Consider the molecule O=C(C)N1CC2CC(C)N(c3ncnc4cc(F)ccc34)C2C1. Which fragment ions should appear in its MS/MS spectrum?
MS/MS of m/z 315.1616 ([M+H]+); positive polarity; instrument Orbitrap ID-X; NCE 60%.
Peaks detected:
68.0493	52
81.0697	18
93.0698	11
110.0963	50
149.0509	7
164.0619	54
188.0620	100
200.0619	10
214.0779	10
256.1246	17
273.1515	8
315.1622	9
